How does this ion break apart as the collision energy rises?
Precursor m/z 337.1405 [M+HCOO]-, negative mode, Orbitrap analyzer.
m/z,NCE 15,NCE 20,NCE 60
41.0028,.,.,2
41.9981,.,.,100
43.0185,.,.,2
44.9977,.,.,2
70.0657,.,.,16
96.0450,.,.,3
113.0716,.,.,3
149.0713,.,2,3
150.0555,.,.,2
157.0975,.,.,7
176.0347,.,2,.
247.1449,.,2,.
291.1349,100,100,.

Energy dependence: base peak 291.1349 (C15H19N2O4-) at low CE -> 41.9981 (CNO-) at high CE.
What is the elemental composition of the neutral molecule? C15H20N2O4
Annotation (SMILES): CC1CC(NC(=O)NCc2cccc(C(=O)O)c2)C(C)O1
